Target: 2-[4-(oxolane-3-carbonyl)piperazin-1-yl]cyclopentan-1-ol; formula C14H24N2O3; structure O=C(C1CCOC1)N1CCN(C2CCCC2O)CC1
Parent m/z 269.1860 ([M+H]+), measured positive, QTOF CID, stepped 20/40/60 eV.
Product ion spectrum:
87.092	9	C4H11N2+
128.107	4	C7H14NO+
138.091	3	C8H12NO+
142.087	5	C7H12NO2+
153.139	8	C9H17N2+
168.102	9	C9H14NO2+
169.134	4	C9H17N2O+
171.150	28	C9H19N2O+
226.144	10	C12H20NO3+
239.176	6	C13H23N2O2+
251.176	5	C14H23N2O2+
269.187	100	C14H25N2O3+
